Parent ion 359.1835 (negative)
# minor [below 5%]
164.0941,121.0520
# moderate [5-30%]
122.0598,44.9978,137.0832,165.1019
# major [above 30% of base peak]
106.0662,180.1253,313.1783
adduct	[M+HCOO]-
neutral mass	314.1855
candidate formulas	C16H22N6O (-0.7 ppm), C8H24ClFN10 (-1.6 ppm), C13H28F2N2O2S (+4.3 ppm); 10 CHNOPSFCl formulas within 5 ppm
formula	C16H22N6O
precursor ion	C17H23N6O3-
fragments	313.1783 C16H21N6O-, 180.1253 C8H14N5-, 165.1019 C7H11N5-, 164.0941 C7H10N5-, 137.0832 C6H9N4-, 106.0662 C7H8N-
neutral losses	CH2O2 (formic acid from the adduct) to 313.1783
smiles	Cc1ccccc1NC(=O)Nc1cnc(N(C)C)nc1N(C)C
instrument	Orbitrap ID-X, MSn scans merged into one pseudo-MS2
collision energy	NCE 15/20/40/60 merged
